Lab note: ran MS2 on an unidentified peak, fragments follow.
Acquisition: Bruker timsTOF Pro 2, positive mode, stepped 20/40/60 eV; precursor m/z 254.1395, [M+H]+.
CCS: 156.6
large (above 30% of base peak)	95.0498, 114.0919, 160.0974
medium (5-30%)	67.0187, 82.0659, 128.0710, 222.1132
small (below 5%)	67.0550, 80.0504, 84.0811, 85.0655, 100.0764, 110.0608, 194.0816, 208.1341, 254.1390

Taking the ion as [M+H]+, the neutral mass is 254.1395 - 1.0073 = 253.1322 Da.
Mass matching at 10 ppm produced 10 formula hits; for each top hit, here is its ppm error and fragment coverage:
C10H20FNO5 -1.3 ppm, 59%
C13H19NO4 +3.2 ppm, 96%
C7H20N5O3P +7.3 ppm, 78%
Record: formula C13H19NO4; mass accuracy +3.2 ppm; RDBE 5; chosen by fragment support.
Key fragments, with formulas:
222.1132 C12H16NO3+, loss of methanol (CH4O)
194.0816 C10H12NO3+, loss of C3H8O
160.0974 C7H14NO3+, loss of C6H6O
128.0710 C6H10NO2+, loss of C7H10O2
114.0919 C6H12NO+, loss of C7H8O3
110.0608 C6H8NO+, loss of C7H12O3
95.0498 C6H7O+, loss of C7H13NO3
82.0659 C5H8N+, loss of C8H12O4
67.0187 C4H3O+, loss of C9H17NO3
Our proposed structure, COCC1(C(=O)O)CCCN1C(=O)C=C1CCC1, matches the formula C13H19NO4.
